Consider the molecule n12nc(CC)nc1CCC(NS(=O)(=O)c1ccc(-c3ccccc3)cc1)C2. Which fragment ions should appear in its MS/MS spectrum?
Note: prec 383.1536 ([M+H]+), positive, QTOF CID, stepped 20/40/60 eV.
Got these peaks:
mz = [383.1546,217.0322,181.0767,169.0653,153.0702,152.0624,150.1030,148.0874,138.1025,137.0865,124.0874,111.0794]
intensity = [100,5,6,4,37,17,21,3,9,3,19,23]
label = ["C20H23N4O2S+","C12H9O2S+","","","C12H9+","C12H8+","C8H12N3+","C8H10N3+","C7H12N3+","","C6H10N3+",""]
